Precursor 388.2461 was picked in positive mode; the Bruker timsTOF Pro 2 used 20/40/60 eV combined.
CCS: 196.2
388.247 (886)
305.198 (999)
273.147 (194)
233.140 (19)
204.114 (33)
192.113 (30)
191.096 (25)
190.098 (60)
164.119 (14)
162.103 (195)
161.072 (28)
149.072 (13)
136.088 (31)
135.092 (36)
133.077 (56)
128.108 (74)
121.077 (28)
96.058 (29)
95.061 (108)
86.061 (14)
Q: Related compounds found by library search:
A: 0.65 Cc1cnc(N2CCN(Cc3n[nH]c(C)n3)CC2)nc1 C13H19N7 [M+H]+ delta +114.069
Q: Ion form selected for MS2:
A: [M+H]+
Q: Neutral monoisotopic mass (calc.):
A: 387.2383
Q: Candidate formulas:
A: C19H29N7O2 (+1.4 ppm), C13H34ClN7O4 (+7.1 ppm), C19H34FN3O2S (+8.4 ppm), C20H34FNO5 (-8.5 ppm); 39 CHNOPSFCl formulas within 10 ppm
Q: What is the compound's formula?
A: C19H29N7O2
Q: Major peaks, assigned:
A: 305.198 C16H25N4O2+; 273.147 C13H17N6O+; 162.103 C9H12N3+; 128.108 C7H14NO+; 95.061 C5H7N2+
Q: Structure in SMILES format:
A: CC1(C)COCCN1C(=O)C1CN(Cc2ncnn2C)CC1c1cnn(C)c1
